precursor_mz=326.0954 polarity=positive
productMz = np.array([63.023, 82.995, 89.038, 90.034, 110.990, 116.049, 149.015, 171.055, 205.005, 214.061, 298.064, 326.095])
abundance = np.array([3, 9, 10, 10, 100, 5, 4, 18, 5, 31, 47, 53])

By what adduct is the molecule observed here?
[M+H]+
From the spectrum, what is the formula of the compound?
C17H15N3O2S
Which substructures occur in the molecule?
amide; benzene ring; thiophene
Which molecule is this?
N-[3-(6-ethoxypyridazin-3-yl)phenyl]thiophene-2-carboxamide
Structure, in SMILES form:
CCOc1ccc(-c2cccc(NC(=O)c3cccs3)c2)nn1
MS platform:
Orbitrap ID-X, MSn scans merged into one pseudo-MS2
CE:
merged NCE 20/40/45/60
